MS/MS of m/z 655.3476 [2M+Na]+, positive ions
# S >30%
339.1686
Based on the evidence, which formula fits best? C18H24N2O3. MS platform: Bruker timsTOF Pro 2. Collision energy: 20/40/60 eV combined. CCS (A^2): 243.3.
